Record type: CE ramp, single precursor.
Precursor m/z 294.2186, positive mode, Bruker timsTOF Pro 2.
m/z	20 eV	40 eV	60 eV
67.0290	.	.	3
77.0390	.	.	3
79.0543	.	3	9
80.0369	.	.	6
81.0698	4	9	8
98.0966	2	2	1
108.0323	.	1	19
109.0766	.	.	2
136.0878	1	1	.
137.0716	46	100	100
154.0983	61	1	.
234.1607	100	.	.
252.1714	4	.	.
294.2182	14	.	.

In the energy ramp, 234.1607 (C13H20N3O+) starts as the base peak and 137.0716 (C7H9N2O+) ends as it.
ADDUCT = [M+H]+
FRAGMENTS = 234.1607 C13H20N3O+, 154.0983 C7H12N3O+, 137.0716 C7H9N2O+, 108.0323 C5H4N2O+
FORMULA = C16H27N3O2
NAME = N-[4-(propan-2-yloxy)cyclohexyl]-3-propyl-1H-pyrazole-5-carboxamide
SMILES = CCCc1cc(C(=O)NC2CCC(OC(C)C)CC2)[nH]n1
